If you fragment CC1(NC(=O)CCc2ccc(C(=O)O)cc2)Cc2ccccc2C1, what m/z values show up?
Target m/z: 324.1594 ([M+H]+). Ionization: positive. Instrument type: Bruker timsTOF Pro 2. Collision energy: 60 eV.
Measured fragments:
Small (0-5%)	149.060 / 128.063
Medium (5-30%)	105.071 / 135.044 / 77.039 / 116.062 / 129.070 / 115.055 / 79.055
Large (30-100%)	91.055 / 103.055 / 107.050 / 131.049 / 131.086
